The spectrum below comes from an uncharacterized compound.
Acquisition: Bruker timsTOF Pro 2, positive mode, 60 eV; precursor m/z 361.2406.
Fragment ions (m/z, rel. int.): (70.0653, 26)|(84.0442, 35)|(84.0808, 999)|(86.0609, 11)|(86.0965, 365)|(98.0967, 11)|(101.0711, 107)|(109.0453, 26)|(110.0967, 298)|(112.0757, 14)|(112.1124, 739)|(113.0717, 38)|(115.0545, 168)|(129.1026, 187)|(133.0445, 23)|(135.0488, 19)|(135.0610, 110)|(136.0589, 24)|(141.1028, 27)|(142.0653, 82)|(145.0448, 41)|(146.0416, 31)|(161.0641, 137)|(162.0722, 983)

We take [M+H]+, so the intact neutral weighs 361.2406 - 1.0073 = 360.2333 Da.
Tolerance 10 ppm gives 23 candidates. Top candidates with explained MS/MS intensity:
C17H30F2N4O2 -1.0 ppm, 68%
C20H29FN4O +2.2 ppm, 98%
C12H28N10O3 -3.5 ppm, 89%
C15H32N6O2S +7.2 ppm, 68%
m/z 109.0453 cannot arise from C12H28N10O3, but from C20H29FN4O it is readily C7H6F+.
best_formula=C20H29FN4O ppm_error=+2.2 rdbe=8
Sub-formulas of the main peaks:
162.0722 C10H9FN+, loss of C10H21N3O
129.1026 C6H13N2O+, loss of C14H17FN2
115.0545 C9H7+, loss of C11H23FN4O
112.1124 C7H14N+, loss of C13H16FN3O
110.0967 C7H12N+, loss of C13H18FN3O
86.0965 C5H12N+, loss of C15H18FN3O
84.0808 C5H10N+, loss of C15H20FN3O
Annotated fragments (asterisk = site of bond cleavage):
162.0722 *CCc1c[nH]c2ccc(F)cc12
112.1124 *CCCN1CCCC1
110.0967 *CCCN1CCCC1
86.0965 *CN1CCCC1
These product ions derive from CCN(CCCN1CCCC1)C(=O)NCCc1c[nH]c2ccc(F)cc12, molecular formula C20H29FN4O.
